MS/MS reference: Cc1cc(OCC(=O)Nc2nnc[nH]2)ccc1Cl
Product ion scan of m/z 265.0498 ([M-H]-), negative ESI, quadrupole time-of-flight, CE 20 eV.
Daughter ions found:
+++ (above 30% of base peak) at m/z 123.031, 141.011, 207.044, 265.051.
+ (below 5%) at m/z 109.015, 181.006.
